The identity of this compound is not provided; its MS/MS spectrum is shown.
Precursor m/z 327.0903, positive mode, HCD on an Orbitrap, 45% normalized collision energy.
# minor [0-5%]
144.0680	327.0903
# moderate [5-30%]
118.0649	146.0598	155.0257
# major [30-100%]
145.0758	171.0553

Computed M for [M+H]+: 327.0903 - 1.0073 = 326.0830
Formula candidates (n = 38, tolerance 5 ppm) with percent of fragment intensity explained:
C11H15ClN8S +0.4 ppm, 100%
C13H12F2N4O4 +1.1 ppm, 100%
C18H15ClN2O2 +2.5 ppm, 100%
Candidates C18H15ClN2O2 and C11H15ClN8S explain the spectrum equally; C18H15ClN2O2 is correct (+2.5 ppm, RDBE 12).
Explained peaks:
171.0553 C10H7N2O+, loss of C8H9ClO
155.0257 C8H8ClO+, loss of C10H8N2O
146.0598 C9H8NO+, loss of C9H8ClNO
145.0758 C9H9N2+, loss of C9H7ClO2
144.0680 C9H8N2+, loss of C9H8ClO2
118.0649 C8H8N+, loss of C10H8ClNO2
The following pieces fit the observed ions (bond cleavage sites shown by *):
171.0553 *C(=O)Nc1cncc2ccccc12
155.0257 *Cc1cc(Cl)ccc1OC
145.0758 *Nc1cncc2ccccc12
144.0680 *Nc1cncc2ccccc12
Assigned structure n1cc(NC(=O)Cc2cc(Cl)ccc2OC)c2ccccc2c1; molecular formula C18H15ClN2O2.
